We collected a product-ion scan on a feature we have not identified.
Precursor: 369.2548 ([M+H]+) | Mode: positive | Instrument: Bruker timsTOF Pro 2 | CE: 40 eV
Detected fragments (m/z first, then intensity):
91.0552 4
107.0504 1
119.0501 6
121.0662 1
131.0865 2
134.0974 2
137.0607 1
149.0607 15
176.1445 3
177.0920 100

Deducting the [M+H]+ adduct from the precursor gives 369.2548 - 1.0073 = 368.2475 Da.
At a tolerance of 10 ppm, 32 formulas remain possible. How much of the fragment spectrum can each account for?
C20H33FN2O3 0.0 ppm, 98%
C23H32N2O2 +3.1 ppm, 98%
C20H36N2O2S -6.0 ppm, 98%
Tied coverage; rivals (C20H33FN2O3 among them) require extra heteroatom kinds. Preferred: C23H32N2O2, +3.1 ppm, RDBE 9.
Working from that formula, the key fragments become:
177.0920 C11H13O2+, loss of C12H20N2
149.0607 C9H9O2+, loss of C14H24N2
119.0501 C8H7O+, loss of C15H26N2O
91.0552 C7H7+, loss of C16H26N2O2; benzyl/tropylium
Solution: [1-(3,4-dihydro-2H-1,5-benzodioxepin-7-yl)ethyl][(2-{[methyl(propan-2-yl)amino]methyl}phenyl)methyl]amine (C23H32N2O2), SMILES CC(NCc1ccccc1CN(C)C(C)C)c1ccc2c(c1)OCCCO2.
